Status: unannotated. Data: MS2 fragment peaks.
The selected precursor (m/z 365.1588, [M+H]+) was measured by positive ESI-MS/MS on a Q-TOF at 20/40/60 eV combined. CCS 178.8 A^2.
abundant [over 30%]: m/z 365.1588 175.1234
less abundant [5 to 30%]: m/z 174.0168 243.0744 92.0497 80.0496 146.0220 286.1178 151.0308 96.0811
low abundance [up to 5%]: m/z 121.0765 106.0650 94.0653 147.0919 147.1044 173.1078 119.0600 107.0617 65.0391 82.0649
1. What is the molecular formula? C18H19F3N4O
2. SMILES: O=C(NC1CCN(Cc2ccncc2)CC1)c1cccnc1C(F)(F)F
